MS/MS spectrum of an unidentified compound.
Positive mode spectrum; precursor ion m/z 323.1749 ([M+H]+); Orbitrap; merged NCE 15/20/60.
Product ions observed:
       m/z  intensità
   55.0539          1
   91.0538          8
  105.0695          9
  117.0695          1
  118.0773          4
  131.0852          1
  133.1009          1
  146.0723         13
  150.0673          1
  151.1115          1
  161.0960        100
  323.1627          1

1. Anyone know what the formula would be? C20H22N2O2
2. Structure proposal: Cc1c(C)c(C)n(C(=O)c2ccc(C(C)(C)C)cc2)c(=O)c1C#N
